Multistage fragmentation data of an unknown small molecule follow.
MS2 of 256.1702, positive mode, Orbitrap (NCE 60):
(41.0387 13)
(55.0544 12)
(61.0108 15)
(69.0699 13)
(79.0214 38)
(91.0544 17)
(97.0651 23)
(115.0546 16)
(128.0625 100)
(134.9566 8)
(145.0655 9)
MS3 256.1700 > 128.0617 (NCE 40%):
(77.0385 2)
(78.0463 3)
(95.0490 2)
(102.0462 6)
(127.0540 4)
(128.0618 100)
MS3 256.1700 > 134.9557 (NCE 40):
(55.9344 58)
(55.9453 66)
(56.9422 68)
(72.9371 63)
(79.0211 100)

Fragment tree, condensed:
C17H22NO+ -(C7H14NO)-> C10H8+
Q: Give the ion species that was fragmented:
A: [M+H-H2O]+
Q: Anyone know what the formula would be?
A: C17H23NO2
Q: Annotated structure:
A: CC1(C)CC1C(=O)NCC1CCC(c2ccccc2)O1
